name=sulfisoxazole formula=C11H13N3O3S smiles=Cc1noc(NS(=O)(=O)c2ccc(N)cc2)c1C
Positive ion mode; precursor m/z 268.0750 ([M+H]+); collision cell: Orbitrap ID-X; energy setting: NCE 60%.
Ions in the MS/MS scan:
"mass/charge","Rel. Int. (%)","Ion"
"113.0705","9","C5H9N2O+"
"110.0596","23",""
"108.0440","73",""
"96.0440","6","C5H6NO+"
"92.0490","100","C6H6N+"
"80.0490","16","C5H6N+"
"71.0599","8","C3H7N2+"
"68.0491","15","C4H6N+"
"65.0382","78",""
"62.0181","2",""
"55.0176","11",""
"44.0493","20",""
"42.0336","8",""
